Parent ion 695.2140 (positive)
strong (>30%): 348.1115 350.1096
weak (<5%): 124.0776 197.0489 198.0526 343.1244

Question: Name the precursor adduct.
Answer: [2M+H]+
Question: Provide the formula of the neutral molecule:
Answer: C17H18ClN3O3
Question: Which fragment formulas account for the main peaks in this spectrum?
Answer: 348.1115 C17H19ClN3O3+
Question: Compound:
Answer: 4-chloro-3-({[(2-methoxyphenyl)carbamoyl]methyl}amino)-N-methylbenzamide
Question: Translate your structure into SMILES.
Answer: CNC(=O)c1ccc(Cl)c(NCC(=O)Nc2ccccc2OC)c1
Question: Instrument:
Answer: Bruker timsTOF Pro 2
Question: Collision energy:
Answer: 20 eV
Question: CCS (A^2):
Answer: 243.3
